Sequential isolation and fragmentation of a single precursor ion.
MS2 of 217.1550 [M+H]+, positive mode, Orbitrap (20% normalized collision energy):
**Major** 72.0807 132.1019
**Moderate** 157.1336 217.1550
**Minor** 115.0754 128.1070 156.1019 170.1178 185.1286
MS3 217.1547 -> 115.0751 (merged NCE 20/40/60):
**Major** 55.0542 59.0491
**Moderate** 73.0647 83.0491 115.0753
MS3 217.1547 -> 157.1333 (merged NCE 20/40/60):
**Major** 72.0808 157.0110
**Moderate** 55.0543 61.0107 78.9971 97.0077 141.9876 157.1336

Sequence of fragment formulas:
C10H21N2O3+ -(C4H10N2O)-> C6H11O2+
C10H21N2O3+ -(C2H4O2)-> C8H17N2O+
Molecular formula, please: C10H20N2O3. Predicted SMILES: COC(=O)C(NC(=O)C(C)CN)C(C)C.
